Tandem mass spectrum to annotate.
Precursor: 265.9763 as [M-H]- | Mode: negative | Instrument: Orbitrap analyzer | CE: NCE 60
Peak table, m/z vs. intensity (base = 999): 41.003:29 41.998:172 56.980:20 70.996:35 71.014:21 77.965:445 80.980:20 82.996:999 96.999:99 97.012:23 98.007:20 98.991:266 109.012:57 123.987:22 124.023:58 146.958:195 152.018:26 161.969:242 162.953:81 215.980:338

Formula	C8H7F2NO3S2
Smiles	c1(S(=O)(=O)NC(=O)C2CC2(F)F)cccs1
